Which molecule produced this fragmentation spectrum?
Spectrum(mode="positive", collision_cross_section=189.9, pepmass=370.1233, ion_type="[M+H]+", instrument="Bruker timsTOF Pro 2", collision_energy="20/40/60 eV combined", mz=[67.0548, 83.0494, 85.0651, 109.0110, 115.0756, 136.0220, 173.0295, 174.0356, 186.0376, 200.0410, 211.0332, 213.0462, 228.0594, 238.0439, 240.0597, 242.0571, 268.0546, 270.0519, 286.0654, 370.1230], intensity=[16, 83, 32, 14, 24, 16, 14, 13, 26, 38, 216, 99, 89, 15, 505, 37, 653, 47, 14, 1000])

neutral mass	369.1147
precursor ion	C19H20N3O3S+
fragments	268.0546 C14H10N3OS+; 240.0597 C13H10N3S+; 228.0594 C12H10N3S+; 211.0332 C12H7N2S+; 85.0651 C5H9O+; 83.0494 C5H7O+
formula	C19H19N3O3S
rdbe	12
groups	amide; benzene ring; pyridine; thiazole
name	N-[5-(1,3-benzothiazol-2-yl)pyridin-2-yl]-2-[(oxolan-3-yl)methoxy]acetamide
smiles	c1(-c2nc3ccccc3s2)ccc(NC(=O)COCC2CCOC2)nc1
